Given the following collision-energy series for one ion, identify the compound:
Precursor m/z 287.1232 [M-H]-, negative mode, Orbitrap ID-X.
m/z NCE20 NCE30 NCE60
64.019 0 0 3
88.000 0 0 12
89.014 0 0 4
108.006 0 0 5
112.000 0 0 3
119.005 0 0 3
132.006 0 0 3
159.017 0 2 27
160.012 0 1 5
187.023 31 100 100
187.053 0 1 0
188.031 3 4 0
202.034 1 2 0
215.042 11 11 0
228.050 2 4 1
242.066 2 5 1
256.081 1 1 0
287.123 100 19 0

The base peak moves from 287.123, C11H14F3N6-, at the lowest energy to 187.023, C6H2F3N4-, at the highest.
Q: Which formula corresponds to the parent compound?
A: C11H15F3N6
Q: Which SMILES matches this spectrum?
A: CCN(C)CCNc1ccc2nnc(C(F)(F)F)n2n1
